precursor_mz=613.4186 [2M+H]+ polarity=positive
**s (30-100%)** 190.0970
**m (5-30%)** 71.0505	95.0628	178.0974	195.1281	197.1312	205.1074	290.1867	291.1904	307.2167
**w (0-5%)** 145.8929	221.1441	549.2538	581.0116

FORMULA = C16H26N4O2
FRAGMENTS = 290.1867 C16H24N3O2+, 190.0970 C10H12N3O+, 178.0974 C9H12N3O+
SMILES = CC(C)OC1CC(NC2CCC(=O)NC2c2ccnn2C)C1
INSTRUMENT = Bruker timsTOF Pro 2
COLLISION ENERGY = 40 eV
CCS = 265.3
